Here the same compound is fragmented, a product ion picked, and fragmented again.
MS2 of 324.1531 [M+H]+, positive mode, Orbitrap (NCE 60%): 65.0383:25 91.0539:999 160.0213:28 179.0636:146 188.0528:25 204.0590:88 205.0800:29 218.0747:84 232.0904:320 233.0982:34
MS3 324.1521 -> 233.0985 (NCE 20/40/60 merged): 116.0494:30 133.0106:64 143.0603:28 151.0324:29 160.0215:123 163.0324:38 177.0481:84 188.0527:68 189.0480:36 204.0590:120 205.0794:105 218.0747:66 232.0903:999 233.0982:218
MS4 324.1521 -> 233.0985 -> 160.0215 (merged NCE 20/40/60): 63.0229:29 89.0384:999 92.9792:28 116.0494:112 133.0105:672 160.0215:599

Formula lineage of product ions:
C19H22N3S+ -(C7H7)-> C12H15N3S+ -(C3H9N2)-> C9H6NS+
Question: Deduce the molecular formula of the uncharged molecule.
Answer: C19H21N3S
Question: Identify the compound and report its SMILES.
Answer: CCN(Cc1ccccc1)c1ncnc2sc3c(c12)CCCC3
